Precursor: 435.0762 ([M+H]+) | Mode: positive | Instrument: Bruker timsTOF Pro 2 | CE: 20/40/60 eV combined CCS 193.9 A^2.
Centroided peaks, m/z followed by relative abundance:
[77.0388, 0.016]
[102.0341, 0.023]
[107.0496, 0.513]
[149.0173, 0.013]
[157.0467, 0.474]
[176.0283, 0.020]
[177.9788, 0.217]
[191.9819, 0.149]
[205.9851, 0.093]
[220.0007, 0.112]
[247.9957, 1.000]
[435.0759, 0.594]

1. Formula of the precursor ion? C19H17F2N4O2S2+
2. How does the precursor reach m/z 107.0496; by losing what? C12H10F2N4OS2
3. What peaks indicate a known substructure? 107.0496 = hydroxybenzyl
4. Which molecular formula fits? C19H16F2N4O2S2
5. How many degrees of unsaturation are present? 13
6. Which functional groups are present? amide, thioether, benzene ring, thiazole
7. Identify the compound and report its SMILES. CN(Cc1ccc(OC(F)F)cc1)C(=O)CSc1nnc2sc3ccccc3n12
